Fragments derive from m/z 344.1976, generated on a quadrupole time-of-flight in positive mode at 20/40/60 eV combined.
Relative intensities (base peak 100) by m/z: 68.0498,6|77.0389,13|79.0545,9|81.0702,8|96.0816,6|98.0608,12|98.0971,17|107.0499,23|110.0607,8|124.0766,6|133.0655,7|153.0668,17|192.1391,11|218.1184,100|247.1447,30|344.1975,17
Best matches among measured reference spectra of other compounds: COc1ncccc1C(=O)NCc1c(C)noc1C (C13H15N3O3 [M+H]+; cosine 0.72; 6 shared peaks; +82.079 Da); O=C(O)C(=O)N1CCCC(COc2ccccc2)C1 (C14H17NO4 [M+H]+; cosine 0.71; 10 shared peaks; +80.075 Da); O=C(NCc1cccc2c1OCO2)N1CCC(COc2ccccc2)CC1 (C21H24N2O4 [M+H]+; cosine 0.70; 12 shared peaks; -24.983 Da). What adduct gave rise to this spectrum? [M+H]+. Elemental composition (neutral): C19H25N3O3. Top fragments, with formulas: 247.1447 C14H19N2O2+; 218.1184 C13H16NO2+; 192.1391 C12H18NO+; 153.0668 C7H9N2O2+; 107.0499 C7H7O+; 98.0971 C6H12N+; 98.0608 C5H8NO+; 77.0389 C6H5+. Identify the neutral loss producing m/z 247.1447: C5H7NO. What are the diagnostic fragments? 77.0389 = phenyl. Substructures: urea, benzene ring, piperidine. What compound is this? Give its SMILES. Cc1noc(C)c1CNC(=O)N1CCC(COc2ccccc2)CC1.
